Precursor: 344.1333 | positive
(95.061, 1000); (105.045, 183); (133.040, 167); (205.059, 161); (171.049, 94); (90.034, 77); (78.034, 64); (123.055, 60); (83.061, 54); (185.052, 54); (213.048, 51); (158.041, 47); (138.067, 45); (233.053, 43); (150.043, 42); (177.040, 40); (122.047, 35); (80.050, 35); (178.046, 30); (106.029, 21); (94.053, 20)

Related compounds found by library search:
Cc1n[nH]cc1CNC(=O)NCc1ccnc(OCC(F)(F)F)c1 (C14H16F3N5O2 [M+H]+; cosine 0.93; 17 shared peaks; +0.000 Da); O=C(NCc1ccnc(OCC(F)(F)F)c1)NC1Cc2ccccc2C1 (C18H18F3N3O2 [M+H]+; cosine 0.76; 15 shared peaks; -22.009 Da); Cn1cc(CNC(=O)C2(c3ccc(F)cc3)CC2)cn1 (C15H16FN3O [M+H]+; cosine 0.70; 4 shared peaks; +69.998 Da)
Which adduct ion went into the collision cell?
[M+H]+
Neutral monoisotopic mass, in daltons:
343.1256
Formulas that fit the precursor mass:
C16H20ClF2N3O (-0.8 ppm), C14H16F3N5O2 (+1.2 ppm), C12H15F6N5 (+8.3 ppm), C17H13N9 (-9.8 ppm); 60 CHNOPSFCl formulas within 10 ppm
What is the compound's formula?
C14H16F3N5O2
Fragment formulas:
205.059 C8H8F3N2O+; 133.040 C7H5N2O+; 123.055 C6H7N2O+; 105.045 C6H5N2+; 95.061 C5H7N2+; 90.034 C6H4N+; 83.061 C4H7N2+; 78.034 C5H4N+
Degrees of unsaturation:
8
Present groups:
urea, pyridine, pyrazole, trifluoromethyl
Any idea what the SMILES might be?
Cn1cc(CNC(=O)NCc2ccnc(OCC(F)(F)F)c2)cn1
MS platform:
Bruker timsTOF Pro 2
CE:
60 eV
CCS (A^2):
168.3
